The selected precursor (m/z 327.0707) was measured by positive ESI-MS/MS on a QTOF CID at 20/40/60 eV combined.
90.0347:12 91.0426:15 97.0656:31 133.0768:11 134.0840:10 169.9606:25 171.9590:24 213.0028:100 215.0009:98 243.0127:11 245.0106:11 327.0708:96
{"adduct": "[M+H]+", "formula": "C14H19BrN2O2", "smiles": "Cc1cc(Br)cnc1N1CCOC(C2CCCO2)C1"}
